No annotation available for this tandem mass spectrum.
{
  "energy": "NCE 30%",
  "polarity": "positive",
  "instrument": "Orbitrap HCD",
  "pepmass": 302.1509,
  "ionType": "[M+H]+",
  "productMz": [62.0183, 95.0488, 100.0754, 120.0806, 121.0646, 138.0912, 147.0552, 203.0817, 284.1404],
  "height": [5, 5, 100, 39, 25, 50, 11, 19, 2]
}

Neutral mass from [M+H]+: 302.1509 - 1.0073 = 301.1436 Da.
Exam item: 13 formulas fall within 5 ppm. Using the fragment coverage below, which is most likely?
C13H20FN3O4 -0.5 ppm, 86%
C9H19N9OS +1.0 ppm, 100%
C14H24NO4P -2.2 ppm, 86%
C16H19N3O3 +3.3 ppm, 98%
Candidate C16H19N3O3 preferred (+3.3 ppm, RDBE 9); candidates such as C9H19N9OS achieve the same coverage only with more heteroatom kinds.
Explaining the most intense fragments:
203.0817 C11H11N2O2+, loss of C5H9NO
138.0912 C8H12NO+, loss of C8H8N2O2
121.0646 C8H9O+, loss of C8H11N3O2
120.0806 C8H10N+, loss of C8H10N2O3
100.0754 C5H10NO+, loss of C11H10N2O2
Substructure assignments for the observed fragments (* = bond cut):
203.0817 *CC(=O)Cn1cnc2ccccc2c1=O
138.0912 *CC(=O)CC1NCCCC1*
100.0754 *C1NCCCC1O
NP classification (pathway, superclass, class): Alkaloids > Anthranilic acid alkaloids > Quinazoline alkaloids
The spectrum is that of Febrifugine, C16H19N3O3, SMILES O=C(CC1NCCCC1O)Cn1cnc2ccccc2c1=O.
